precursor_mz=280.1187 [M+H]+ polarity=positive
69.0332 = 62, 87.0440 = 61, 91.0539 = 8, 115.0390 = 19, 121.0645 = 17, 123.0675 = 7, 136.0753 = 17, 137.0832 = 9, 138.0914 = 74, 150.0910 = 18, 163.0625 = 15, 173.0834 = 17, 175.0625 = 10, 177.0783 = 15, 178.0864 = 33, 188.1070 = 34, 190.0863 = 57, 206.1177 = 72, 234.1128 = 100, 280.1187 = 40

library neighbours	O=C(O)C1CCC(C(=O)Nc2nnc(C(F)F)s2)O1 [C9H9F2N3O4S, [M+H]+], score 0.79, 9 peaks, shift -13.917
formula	C14H17NO5
neutral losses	CH2O2 (formic acid (or H2O + CO)) to 234.1128
smiles	Cc1ccc(NC(=O)C2CCC(C(=O)O)O2)c(C)c1O
name	rac-(2R,5S)-5-[(3-hydroxy-2,4-dimethylphenyl)carbamoyl]oxolane-2-carboxylic acid
instrument	Orbitrap ID-X
collision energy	NCE 20/30/60 merged
